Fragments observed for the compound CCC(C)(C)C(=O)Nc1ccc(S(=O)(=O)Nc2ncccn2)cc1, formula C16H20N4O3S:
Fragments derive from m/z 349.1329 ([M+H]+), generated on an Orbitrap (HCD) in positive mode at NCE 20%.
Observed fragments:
<pre>
pic 71.0854 / 0.03 C5H11+
pic 192.1383 / 0.11 C12H18NO+
pic 254.0847 / 0.11 C12H16NO3S+
pic 349.1327 / 1.00 C16H21N4O3S+
</pre>
